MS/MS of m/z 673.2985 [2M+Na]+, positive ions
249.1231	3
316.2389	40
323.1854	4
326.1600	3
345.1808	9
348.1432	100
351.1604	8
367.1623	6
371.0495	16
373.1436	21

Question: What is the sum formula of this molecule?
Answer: C17H19N5O2
Question: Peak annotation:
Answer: 348.1432 C17H19N5NaO2+
Question: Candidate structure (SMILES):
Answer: c1(C)nc(C(=O)N2CCCC(c3noc(CC)n3)C2)ccc1C#N
Question: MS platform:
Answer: Bruker timsTOF Pro 2
Question: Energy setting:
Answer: stepped 20/40/60 eV
Question: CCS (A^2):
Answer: 255.9
